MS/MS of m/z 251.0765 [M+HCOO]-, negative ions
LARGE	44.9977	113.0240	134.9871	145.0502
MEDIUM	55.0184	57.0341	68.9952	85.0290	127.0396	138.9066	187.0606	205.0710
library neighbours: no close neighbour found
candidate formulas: C7H9F3N4 (+1.8 ppm), C9H15FO2S (+3.0 ppm), C8H14O6 (-3.6 ppm)
formula: C8H14O6
fragments: 205.0710 C8H13O6-, 187.0606 C8H11O5-, 145.0502 C6H9O4-, 127.0396 C6H7O3-, 113.0240 C5H5O3-, 85.0290 C4H5O2-, 55.0184 C3H3O-, 44.9977 CHO2-
neutral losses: CH2O2 (formic acid from the adduct) to 205.0710
diagnostic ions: 113.0240 = hexuronic-acid or hexose ring fragment
class: Pyranodioxins
smiles: C1(O)OC2COC(C)OC2C(O)C1O
name: 4,6-O-Ethylidene-alpha-D-glucose
instrument: Orbitrap ID-X
collision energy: merged NCE 15/20/60
